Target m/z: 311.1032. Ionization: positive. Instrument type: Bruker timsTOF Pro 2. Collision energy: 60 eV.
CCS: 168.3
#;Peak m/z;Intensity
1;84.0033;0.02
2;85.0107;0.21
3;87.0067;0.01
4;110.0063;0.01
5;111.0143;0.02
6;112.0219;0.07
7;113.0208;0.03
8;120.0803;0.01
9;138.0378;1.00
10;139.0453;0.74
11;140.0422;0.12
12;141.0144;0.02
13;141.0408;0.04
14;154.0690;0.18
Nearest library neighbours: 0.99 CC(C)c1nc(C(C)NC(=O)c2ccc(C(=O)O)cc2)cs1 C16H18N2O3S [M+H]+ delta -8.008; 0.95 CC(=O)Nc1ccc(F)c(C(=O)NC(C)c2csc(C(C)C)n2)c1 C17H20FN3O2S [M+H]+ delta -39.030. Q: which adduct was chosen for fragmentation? [M+H]+. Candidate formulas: C15H16F2N2OS (+2.5 ppm), C9H18N4O6S (+3.9 ppm), C10H16F6N2S (+6.7 ppm), C10H11FN8O3 (+6.8 ppm), C7H13ClF2N10 (-7.1 ppm); 59 CHNOPSFCl formulas within 10 ppm. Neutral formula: C15H16F2N2OS. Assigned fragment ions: 154.0690 C8H12NS+, 139.0453 C7H9NS+, 112.0219 C5H6NS+. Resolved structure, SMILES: CC(C)c1nc(C(C)NC(=O)c2cccc(F)c2F)cs1.
